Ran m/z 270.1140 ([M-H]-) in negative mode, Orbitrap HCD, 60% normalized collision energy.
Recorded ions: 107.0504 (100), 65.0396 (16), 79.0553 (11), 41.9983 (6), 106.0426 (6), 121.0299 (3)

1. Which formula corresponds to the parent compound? C16H17NO3
2. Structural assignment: Oc1cccc(CC(=O)NCc2cccc(OC)c2)c1
